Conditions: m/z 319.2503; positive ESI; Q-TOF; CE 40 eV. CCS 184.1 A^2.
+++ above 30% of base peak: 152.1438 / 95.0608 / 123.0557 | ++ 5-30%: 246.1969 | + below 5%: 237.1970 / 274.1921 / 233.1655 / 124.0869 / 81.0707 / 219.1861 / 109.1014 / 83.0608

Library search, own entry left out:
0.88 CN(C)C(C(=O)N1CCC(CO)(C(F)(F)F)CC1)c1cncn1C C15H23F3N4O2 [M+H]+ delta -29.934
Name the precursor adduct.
[M+H]+
Monoisotopic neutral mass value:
318.2420
Formula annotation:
C18H30N4O
Structure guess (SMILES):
n1cc(C(C(=O)N2CCC(C3CCCC3)CC2)N(C)C)n(C)c1
